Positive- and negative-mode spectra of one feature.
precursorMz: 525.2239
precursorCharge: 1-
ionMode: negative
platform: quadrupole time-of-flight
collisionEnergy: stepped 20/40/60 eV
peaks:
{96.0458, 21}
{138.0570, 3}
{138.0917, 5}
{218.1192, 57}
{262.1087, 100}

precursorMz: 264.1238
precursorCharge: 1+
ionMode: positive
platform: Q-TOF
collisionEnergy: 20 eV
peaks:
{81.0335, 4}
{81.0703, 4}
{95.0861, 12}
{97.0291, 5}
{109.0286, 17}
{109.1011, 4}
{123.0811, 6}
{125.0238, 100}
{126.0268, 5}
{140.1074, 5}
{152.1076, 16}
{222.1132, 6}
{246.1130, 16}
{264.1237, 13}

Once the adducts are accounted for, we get 263.1156 from 525.2239 as [2M-H]-; 263.1165 from 264.1238 as [M+H]+.
{"formula": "C14H17NO4", "fragments": "from the [2M-H]- precursor, 262.1087 C14H16NO4-, 218.1192 C13H16NO2-, 138.0917 C8H12NO-, 96.0458 C5H6NO-", "smiles": "C(NC(=O)CC1=CCCCC1)c1ccc(C(=O)O)o1"}
